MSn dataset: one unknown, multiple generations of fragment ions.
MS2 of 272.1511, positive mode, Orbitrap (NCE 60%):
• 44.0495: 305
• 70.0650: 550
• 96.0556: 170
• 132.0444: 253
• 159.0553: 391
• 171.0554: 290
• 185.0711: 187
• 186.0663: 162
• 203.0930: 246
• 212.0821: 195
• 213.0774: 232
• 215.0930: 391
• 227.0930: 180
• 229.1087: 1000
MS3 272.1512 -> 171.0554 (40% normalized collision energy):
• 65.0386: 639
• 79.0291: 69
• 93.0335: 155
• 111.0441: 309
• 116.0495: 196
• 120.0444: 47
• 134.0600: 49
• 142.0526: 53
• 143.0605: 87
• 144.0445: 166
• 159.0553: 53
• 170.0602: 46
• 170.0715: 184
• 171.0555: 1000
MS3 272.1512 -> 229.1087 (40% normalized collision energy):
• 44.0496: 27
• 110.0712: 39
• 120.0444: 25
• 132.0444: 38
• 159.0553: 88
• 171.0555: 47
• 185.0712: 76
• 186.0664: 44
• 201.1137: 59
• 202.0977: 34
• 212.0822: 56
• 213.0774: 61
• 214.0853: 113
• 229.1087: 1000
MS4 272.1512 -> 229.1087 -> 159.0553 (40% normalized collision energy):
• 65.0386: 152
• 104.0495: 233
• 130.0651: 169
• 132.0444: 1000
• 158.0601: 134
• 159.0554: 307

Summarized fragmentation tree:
C14H18N5O+ -(C4H11N3)-> C10H7N2O+
C14H18N5O+ -(C2H5N)-> C12H13N4O+
adduct: [M+H]+
formula: C14H17N5O
name: SMARCA-BD ligand 1 for Protac
smiles: Nc1nnc(-c2ccccc2O)cc1N1CCNCC1
